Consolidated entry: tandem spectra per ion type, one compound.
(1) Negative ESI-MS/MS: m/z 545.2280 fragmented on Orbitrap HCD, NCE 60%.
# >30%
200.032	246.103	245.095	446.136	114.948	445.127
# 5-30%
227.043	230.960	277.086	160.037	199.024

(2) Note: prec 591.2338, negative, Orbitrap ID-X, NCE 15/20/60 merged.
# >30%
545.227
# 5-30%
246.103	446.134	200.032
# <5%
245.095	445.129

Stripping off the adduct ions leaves 546.2353 from 545.2280 as [M-H]-, 546.2356 from 591.2338 as [M+HCOO]-.
FORMULA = C30H29F3N6O
FRAGMENTS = from the [M+HCOO]- precursor, 545.227 C30H28F3N6O-, 246.103 C16H12N3-
SMILES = CCc1ccc(C(=O)Nc2cc(CN3CCN(C)CC3)cc(C(F)(F)F)c2)cc1C#Cc1cnc2ccnn2c1
